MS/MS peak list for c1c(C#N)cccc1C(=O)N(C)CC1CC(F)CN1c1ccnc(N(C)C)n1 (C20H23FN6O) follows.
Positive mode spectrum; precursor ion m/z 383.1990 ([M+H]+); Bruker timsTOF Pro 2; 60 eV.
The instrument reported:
(130.0303,1.00) <C8H4NO+> / (122.0717,0.65) <C6H8N3+> / (102.0342,0.54) <C7H4N+> / (203.1295,0.38) <C11H15N4+> / (189.1139,0.30) <C10H13N4+> / (109.0638,0.16) / (95.0608,0.15) / (108.0560,0.15) <C5H6N3+> / (164.1059,0.14) / (163.0980,0.12) <C8H11N4+> / (223.1360,0.09) <C11H16FN4+> / (97.0766,0.08) / (151.0980,0.08) <C7H11N4+> / (106.0656,0.08) <C7H8N+> / (95.0482,0.08) / (187.0986,0.07)
CCS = 183.7
